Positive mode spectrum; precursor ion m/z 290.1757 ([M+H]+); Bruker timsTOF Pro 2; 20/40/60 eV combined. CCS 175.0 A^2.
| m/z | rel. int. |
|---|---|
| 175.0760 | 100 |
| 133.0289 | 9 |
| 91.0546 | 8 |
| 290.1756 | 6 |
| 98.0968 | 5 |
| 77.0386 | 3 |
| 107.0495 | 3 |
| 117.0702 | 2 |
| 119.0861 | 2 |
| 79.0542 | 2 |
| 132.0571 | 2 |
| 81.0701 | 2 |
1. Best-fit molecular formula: C17H23NO3
2. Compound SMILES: c12cc(C(=O)NC3CCC(CO)C3)ccc1OC(C)(C)C2
